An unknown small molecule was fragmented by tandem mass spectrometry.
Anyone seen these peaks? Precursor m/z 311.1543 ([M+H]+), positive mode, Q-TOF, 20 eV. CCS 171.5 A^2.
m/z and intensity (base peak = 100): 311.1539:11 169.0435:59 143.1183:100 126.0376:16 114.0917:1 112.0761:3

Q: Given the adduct [M+H]+, what is the neutral mass? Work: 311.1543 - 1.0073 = 310.1470 Da.
Within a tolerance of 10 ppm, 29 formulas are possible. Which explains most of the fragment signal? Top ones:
C11H23FN4O3S -1.5 ppm, 67%
C14H22N4O2S +2.2 ppm, 100%
C13H24ClFN2O3 +3.5 ppm, 91%
For C14H22N4O2S, m/z 126.0376 corresponds to C6H8NS+; C13H24ClFN2O3 offers no such fragment.
Highest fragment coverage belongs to C14H22N4O2S, which deviates by +2.2 ppm and has RDBE 6.
Candidate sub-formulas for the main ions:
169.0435 C7H9N2OS+, loss of C7H14N2O
143.1183 C7H15N2O+, loss of C7H8N2OS
126.0376 C6H8NS+, loss of C8H15N3O2
Annotation: CNC(=O)C1CCCN(C(=O)NCc2nc(C)c(C)s2)C1, C14H22N4O2S
